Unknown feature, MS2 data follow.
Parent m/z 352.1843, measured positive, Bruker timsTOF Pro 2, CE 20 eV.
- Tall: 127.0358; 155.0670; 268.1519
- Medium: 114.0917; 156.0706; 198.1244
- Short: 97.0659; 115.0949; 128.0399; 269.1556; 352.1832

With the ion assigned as [M+H]+, the free molecule has mass 352.1843 - 1.0073 = 351.1770.
Accurate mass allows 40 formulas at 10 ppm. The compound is C18H23F2N3O2 (+3.4 ppm, 8 rings plus double bonds).
Diagnostic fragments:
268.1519 C15H20F2NO+, loss of C3H4N2O
198.1244 C9H16N3O2+, loss of C9H8F2
155.0670 C9H9F2+, loss of C9H15N3O2
127.0358 C7H5F2+, loss of C11H19N3O2
114.0917 C6H12NO+, loss of C12H12F2N2O
Putative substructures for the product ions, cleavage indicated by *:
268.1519 *C(NC(CC)c1ccc(F)cc1F)C1CCOCC1
198.1244 *NC(c1nc(C)no1)C1CCOCC1
155.0670 *C(CC)c1ccc(F)cc1F
127.0358 *C(*)c1ccc(F)cc1F
Taken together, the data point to [1-(2,4-difluorophenyl)propyl][(3-methyl-1,2,4-oxadiazol-5-yl)(oxan-4-yl)methyl]amine (C18H23F2N3O2; c1(C(CC)NC(c2nc(C)no2)C2CCOCC2)ccc(F)cc1F).
